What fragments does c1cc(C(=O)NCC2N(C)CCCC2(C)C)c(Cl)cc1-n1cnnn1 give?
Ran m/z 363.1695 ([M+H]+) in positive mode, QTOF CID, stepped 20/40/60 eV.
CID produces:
- HIGH, above 30% of base peak: 179.002, 335.164
- MID, 5-30%: 123.995 [C6H3ClN+], 126.128 [C8H16N+], 140.144 [C9H18N+], 151.007
- LOW, below 5%: 109.102 [C8H13+], 111.105 [C7H13N+], 128.144 [C8H18N+]
Ion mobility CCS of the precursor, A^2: 191.7
